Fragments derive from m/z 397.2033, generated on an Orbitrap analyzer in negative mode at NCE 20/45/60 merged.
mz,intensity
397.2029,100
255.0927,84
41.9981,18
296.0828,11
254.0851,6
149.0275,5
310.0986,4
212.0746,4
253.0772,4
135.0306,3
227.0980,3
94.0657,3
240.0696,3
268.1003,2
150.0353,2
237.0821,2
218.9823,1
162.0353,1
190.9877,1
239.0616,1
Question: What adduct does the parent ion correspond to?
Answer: [M-H]-
Question: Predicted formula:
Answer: C22H27FN4O2
Question: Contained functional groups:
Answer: amide, lactam, tertiary amine, benzene ring, aryl fluoride
Question: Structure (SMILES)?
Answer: CCN(CC)CCNC(=O)c1c(C)[nH]c(C=C2C(=O)Nc3ccc(F)cc32)c1C
Question: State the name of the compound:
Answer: Sunitinib
